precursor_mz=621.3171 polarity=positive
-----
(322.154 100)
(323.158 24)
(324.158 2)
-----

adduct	[2M+Na]+
formula	C17H21N3O2
instrument	Bruker timsTOF Pro 2
collision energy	20 eV
ccs	266.2
